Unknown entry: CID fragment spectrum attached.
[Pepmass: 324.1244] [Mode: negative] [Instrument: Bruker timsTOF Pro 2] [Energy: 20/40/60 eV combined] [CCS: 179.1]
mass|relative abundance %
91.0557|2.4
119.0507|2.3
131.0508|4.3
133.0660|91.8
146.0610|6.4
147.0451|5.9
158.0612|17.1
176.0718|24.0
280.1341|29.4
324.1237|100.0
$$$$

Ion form [M-H]-; neutral M computed as 324.1244 + 1.0073 = 325.1317.
46 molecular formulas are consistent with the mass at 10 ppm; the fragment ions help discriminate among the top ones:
C19H19NO4 +0.8 ppm, 100%
C12H19N7O2S -1.3 ppm, 100%
C16H20FNO5 -2.7 ppm, 100%
Fragment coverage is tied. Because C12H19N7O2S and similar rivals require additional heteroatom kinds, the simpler C19H19NO4 is chosen (+0.8 ppm; RDBE 11).
Peak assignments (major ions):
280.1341 C18H18NO2-, loss of carbon dioxide (CO2)
176.0718 C10H10NO2-, loss of C9H8O2
158.0612 C10H8NO-, loss of C9H10O3
147.0451 C9H7O2-, loss of C10H11NO2
146.0610 C9H8NO-, loss of C10H10O3
133.0660 C9H9O-, loss of C10H9NO3
131.0508 C9H7O-, loss of C10H11NO3
Substructures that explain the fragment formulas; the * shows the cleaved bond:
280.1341 *c1cccc(CCNC(=O)C2COc3ccccc3C2)c1
176.0718 *NC(=O)C1COc2ccccc2C1
147.0451 *CCc1cccc(C(=O)O)c1
133.0660 *C1COc2ccccc2C1
Identification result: 3-{2-[(3,4-dihydro-2H-1-benzopyran-3-yl)formamido]ethyl}benzoic acid (C19H19NO4) with SMILES c1(CCNC(=O)C2COc3ccccc3C2)cccc(C(=O)O)c1.
